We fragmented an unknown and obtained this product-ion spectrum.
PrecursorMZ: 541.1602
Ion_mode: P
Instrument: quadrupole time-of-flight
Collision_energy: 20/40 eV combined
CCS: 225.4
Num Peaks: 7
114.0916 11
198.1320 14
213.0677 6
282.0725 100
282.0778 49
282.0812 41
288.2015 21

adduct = [2M+Na]+
formula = C14H13NO4
smiles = O=C(NC(Cc1ccccc1)C(=O)O)c1ccco1
